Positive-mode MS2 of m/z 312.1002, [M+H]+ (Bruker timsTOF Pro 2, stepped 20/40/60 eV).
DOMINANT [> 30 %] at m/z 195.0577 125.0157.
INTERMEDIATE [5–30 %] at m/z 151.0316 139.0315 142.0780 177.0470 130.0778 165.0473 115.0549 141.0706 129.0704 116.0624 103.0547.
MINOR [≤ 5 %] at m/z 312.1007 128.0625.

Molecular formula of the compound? C15H18ClNO4. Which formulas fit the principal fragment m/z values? 195.0577 C11H12ClO+, 151.0316 C9H8Cl+, 125.0157 C7H6Cl+. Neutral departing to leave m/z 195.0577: C4H7NO3. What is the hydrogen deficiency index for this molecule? 7. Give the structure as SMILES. CC(NC(=O)C1(c2ccccc2Cl)CCOCC1)C(=O)O.
